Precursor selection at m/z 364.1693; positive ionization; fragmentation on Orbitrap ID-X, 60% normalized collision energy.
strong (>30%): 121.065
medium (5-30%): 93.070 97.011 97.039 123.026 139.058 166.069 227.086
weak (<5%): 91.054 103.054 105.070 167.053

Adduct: [M+H]+
Formula: C18H25N3O3S
Diagnostic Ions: 91.054 = benzyl/tropylium
Class: Organoheterocyclic compounds / Biotin and derivatives
Groups: amide; phenol; urea; thioether; benzene ring
Name: Biotinyl tyramide
Smiles: O=C(CCCCC1SCC2NC(=O)NC21)NCCc1ccc(O)cc1
